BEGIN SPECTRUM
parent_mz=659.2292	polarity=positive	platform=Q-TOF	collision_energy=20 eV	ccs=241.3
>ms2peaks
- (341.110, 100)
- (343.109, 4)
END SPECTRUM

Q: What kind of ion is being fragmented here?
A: [2M+Na]+
Q: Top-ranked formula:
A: C17H19FN2OS
Q: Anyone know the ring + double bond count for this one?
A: 9
